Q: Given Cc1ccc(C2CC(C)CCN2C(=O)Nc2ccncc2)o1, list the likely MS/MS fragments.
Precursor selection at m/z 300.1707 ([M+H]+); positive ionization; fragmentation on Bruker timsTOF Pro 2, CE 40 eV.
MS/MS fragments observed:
strong (>30%): 95.049 95.061 121.040
medium (5-30%): 98.097 135.081 163.113 164.108
weak (<5%): 81.069 93.070 96.081 105.070 109.065 119.086 120.082 121.102 122.060 145.101 148.076 161.097 206.118
CCS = 175.5
